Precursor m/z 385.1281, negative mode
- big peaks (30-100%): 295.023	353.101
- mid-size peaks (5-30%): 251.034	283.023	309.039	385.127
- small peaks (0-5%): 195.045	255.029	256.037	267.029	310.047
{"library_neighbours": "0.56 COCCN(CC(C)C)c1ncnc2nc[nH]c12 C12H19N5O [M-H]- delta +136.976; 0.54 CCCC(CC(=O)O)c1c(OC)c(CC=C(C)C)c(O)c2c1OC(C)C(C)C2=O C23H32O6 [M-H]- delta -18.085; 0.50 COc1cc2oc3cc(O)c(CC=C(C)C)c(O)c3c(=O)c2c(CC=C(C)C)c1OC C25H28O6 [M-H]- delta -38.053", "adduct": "[M-H]-", "formula": "C21H22O7", "precursor_ion": "C21H21O7-", "fragments": "353.101 C20H17O6-, 309.039 C17H9O6-, 295.023 C16H7O6-, 283.023 C15H7O6-, 256.037 C14H8O5-, 251.034 C15H7O4-", "neutral_losses": "CH4O (methanol) to 353.101", "class": "Anthraquinones", "groups": "ketone; phenol; methoxy; benzene ring", "smiles": "CCCCCC(OC)c1c(O)cc2c(c1O)C(=O)c1c(O)cc(O)cc1C2=O", "name": "1,3,6,8-Tetrahydroxy-2-[(1S)-1-methoxyhexyl]anthracene-9,10-dione", "main_family": "Trichocomaceae", "instrument": "Orbitrap ID-X, MSn scans merged into one pseudo-MS2", "collision_energy": "stepped or merged NCE 20/30/40/60"}
